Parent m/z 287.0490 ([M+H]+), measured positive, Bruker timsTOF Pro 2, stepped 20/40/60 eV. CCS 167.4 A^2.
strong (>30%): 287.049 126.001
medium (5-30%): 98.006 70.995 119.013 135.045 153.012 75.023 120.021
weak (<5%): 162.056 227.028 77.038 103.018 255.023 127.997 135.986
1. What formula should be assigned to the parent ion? C14H11N2O3S+
2. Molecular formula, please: C14H10N2O3S
3. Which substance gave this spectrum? methyl 3-{thieno[3,2-d]pyrimidin-4-yloxy}benzoate
4. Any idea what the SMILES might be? COC(=O)c1cccc(Oc2ncnc3ccsc23)c1
